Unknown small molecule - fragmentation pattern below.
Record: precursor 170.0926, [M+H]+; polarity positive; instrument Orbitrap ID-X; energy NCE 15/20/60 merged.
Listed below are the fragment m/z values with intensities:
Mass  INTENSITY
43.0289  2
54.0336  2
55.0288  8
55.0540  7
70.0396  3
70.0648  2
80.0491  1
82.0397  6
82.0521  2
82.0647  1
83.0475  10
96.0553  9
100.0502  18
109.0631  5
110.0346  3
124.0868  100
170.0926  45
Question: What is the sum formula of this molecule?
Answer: C7H11N3O2
Question: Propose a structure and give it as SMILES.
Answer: CC(C)C(C(=O)O)c1ncn[nH]1
